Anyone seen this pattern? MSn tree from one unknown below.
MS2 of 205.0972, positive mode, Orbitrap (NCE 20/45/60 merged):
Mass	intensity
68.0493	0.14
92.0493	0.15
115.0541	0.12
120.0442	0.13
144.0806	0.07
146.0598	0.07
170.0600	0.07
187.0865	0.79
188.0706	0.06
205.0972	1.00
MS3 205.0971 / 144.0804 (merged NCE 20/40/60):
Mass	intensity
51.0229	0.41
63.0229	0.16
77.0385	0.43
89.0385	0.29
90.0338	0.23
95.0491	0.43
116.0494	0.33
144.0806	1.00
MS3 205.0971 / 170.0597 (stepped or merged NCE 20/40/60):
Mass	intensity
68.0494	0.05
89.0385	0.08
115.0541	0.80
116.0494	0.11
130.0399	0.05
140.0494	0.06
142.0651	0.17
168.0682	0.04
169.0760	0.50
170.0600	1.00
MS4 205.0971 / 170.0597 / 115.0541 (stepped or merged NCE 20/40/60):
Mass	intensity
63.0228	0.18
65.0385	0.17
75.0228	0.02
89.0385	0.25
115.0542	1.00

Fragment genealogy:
C11H13N2O2+, minus CH3NO2 gives C10H10N+
C11H13N2O2+, minus H5NO gives C11H8NO+, minus C2HNO gives C9H7+
adduct: [M+H]+
formula: C11H12N2O2
class: Organoheterocyclic compounds > Diazanaphthalenes
np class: Alkaloids / Anthranilic acid alkaloids
name: Pegamine
smiles: C(CCO)c1nc(O)c2ccccc2n1
